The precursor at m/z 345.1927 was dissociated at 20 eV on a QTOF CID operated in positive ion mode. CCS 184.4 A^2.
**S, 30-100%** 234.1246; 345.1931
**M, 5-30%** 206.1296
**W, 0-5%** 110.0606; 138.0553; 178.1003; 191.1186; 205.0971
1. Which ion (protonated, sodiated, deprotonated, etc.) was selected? [M+H]+
2. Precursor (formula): C18H25N4O3+
3. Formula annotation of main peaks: 234.1246 C12H16N3O2+; 206.1296 C11H16N3O+
4. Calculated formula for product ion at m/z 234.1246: C12H16N3O2+
5. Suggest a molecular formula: C18H24N4O3
6. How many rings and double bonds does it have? 9
7. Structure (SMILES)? C1C2CCCC2(c2nnc(CC)o2)CN1C(=O)c1oc(CC)nc1C
